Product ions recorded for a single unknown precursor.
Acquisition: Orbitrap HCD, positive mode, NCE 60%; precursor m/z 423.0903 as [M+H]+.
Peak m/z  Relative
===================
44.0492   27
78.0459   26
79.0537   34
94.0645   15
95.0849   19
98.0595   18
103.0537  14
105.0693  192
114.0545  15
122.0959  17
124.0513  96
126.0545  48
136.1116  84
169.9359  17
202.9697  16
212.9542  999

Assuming [M+H]+, what neutral mass results? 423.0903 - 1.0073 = 422.0830 Da.
The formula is C19H23BrN2O4 (-2.6 ppm, RDBE 9).
Main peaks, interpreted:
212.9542 C8H6BrO2+, loss of C11H18N2O2
136.1116 C9H14N+, loss of C10H10BrNO4
126.0545 C6H8NO2+, loss of C13H16BrNO2
124.0513 C7H8O2+, loss of C12H16BrN2O2
105.0693 C8H9+, loss of C11H15BrN2O4
79.0537 C6H7+, loss of C13H17BrN2O4
These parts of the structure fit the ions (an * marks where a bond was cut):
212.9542 *C(=O)c1cc(OC)ccc1Br
The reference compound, COc1ccc(Br)c(C(=O)N2C3CCC2CC2(C3)CN(C)C(=O)CO2)c1, has the formula C19H23BrN2O4.
